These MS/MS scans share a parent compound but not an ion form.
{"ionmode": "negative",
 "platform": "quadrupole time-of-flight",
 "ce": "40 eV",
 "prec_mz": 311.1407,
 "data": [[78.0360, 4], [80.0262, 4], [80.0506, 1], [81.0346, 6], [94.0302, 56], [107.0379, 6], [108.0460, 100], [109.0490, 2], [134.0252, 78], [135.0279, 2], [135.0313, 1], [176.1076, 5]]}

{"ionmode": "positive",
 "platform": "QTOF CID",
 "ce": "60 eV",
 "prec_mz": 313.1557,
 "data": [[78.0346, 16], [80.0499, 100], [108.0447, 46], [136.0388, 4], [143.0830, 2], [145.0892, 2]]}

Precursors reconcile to 312.1480 from 311.1407 as [M-H]-, 312.1484 from 313.1557 as [M+H]+.
Question: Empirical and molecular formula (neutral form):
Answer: C18H20N2O3
Question: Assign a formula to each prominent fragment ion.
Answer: from the [M-H]- precursor, 176.1076 C11H14NO-; 134.0252 C7H4NO2-; 108.0460 C6H6NO-; 107.0379 C6H5NO-; 94.0302 C5H4NO-
Question: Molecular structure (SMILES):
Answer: O=C(Cn1ccccc1=O)Nc1cccc(OC2CCCC2)c1
